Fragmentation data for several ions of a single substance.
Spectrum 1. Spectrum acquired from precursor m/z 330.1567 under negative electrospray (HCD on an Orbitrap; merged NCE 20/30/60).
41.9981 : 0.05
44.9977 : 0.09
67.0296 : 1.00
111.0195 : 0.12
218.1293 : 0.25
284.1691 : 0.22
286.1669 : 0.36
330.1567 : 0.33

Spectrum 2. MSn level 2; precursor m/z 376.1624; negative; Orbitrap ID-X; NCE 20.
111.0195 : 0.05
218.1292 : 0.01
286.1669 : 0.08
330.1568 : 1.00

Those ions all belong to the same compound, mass 331.1640 from 330.1567 as [M-H]-; 331.1642 from 376.1624 as [M+HCOO]-.
FORMULA: C16H21N5O3
FRAGMENTS: from the [M-H]- precursor, 286.1669 C15H20N5O-; 218.1293 C12H16N3O-; 111.0195 C4H3N2O2-; 67.0296 C3H3N2-; 44.9977 CHO2-
SMILES: CCCc1cc(C(=O)N2CCC(n3cc(C(=O)O)cn3)CC2)n[nH]1
